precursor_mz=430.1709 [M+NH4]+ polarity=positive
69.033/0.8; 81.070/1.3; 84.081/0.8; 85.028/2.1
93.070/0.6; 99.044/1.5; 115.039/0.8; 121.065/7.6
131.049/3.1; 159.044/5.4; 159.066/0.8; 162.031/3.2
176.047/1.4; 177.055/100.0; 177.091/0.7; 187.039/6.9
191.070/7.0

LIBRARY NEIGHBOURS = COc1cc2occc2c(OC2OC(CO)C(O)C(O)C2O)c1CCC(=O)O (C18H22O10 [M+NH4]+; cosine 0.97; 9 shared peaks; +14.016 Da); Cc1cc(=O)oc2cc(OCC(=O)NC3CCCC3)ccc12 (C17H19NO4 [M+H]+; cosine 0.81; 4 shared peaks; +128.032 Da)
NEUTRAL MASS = 412.1369
CANDIDATE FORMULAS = C19H24O10 (+0.3 ppm), C21H18F6N2 (-0.8 ppm), C15H27Cl2FN6S (-2.0 ppm), C15H24Cl2F2N6O (+3.4 ppm); 93 CHNOPSFCl formulas within 5 ppm
FORMULA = C19H24O10
FRAGMENTS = 191.070 C11H11O3+, 177.055 C10H9O3+, 121.065 C8H9O+
GROUPS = ester, alcohol, methoxy, glycoside, benzene ring, furan
NAME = Cnidioside B methyl ester
SMILES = COC(=O)CCc1cc2ccoc2c(OC)c1OC1OC(CO)C(O)C(O)C1O
INSTRUMENT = Orbitrap ID-X
COLLISION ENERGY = NCE 60%
